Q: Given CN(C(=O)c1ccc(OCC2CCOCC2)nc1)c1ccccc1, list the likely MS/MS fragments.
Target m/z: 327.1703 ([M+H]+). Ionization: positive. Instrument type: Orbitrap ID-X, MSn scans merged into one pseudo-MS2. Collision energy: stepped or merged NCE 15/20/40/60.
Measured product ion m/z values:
  99.080,100 <C6H11O+>
  69.070,22 <C5H9+>
  41.039,18 <C3H5+>
  43.018,11 <C2H3O+>
  81.070,7 <C6H9+>
  229.097,7 <C13H13N2O2+>
  57.033,5 <C3H5O+>
  43.054,4 <C3H7+>
  327.169,4 <C19H23N2O3+>
  55.054,3 <C4H7+>
  121.076,2 <C7H9N2+>
  79.054,2 <C6H7+>
